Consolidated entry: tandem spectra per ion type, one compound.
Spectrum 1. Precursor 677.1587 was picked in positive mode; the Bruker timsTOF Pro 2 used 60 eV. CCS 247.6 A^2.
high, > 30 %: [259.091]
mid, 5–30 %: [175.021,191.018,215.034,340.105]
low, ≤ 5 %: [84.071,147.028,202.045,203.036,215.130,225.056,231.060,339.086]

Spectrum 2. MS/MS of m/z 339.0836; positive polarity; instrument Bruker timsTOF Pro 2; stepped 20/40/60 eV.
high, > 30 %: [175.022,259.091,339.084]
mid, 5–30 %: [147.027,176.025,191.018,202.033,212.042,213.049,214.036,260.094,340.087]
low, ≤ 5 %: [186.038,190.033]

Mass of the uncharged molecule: 338.0757 from 677.1587 as [2M+H]+; 338.0763 from 339.0836 as [M+H]+.
- Deduce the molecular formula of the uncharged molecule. C15H18N2O3S2
- Annotate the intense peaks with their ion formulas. from the [2M+H]+ precursor, 259.091 C14H15N2OS+, 231.060 C12H11N2OS+, 175.021 C10H7OS+
- Tentative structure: CS(=O)(=O)Cc1c(C(=O)N2CCC(N)C2)sc2ccccc12
- Library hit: 1-[3-(methanesulfonylmethyl)-1-benzothiophene-2-carbonyl]pyrrolidin-3-amine
